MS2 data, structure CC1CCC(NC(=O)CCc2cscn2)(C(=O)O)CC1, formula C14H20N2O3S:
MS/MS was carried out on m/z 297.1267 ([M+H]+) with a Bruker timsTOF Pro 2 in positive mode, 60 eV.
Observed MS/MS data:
140.017 -> 0.13 = C6H6NOS+
114.018 -> 0.07 = C4H4NO3+
112.021 -> 1.00 = C5H6NS+
98.005 -> 0.26 = C4H4NS+
95.085 -> 0.04 = C7H11+
85.010 -> 0.37
84.003 -> 0.03
70.995 -> 0.07
